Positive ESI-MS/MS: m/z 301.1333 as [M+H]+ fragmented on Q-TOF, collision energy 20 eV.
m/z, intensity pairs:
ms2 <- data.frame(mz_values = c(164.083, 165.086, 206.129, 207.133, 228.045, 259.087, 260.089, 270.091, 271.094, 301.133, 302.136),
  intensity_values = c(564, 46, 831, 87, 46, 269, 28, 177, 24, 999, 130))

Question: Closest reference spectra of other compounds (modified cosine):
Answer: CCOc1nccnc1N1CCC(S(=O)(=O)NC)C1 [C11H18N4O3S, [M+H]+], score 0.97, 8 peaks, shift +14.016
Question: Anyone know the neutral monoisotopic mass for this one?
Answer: 300.1256
Question: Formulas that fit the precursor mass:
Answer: C12H20N4O3S (+1.4 ppm), C9H21FN4O4S (-2.4 ppm), C7H15F3N8O2 (-3.3 ppm), C10H25N2O4PS (-4.1 ppm); 37 CHNOPSFCl formulas within 10 ppm
Question: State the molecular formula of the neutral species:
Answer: C12H20N4O3S
Question: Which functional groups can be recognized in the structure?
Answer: sulfonamide, pyrrolidine
Question: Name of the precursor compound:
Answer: N-methyl-1-(3-propoxypyrazin-2-yl)pyrrolidine-3-sulfonamide
Question: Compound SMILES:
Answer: CCCOc1nccnc1N1CCC(S(=O)(=O)NC)C1
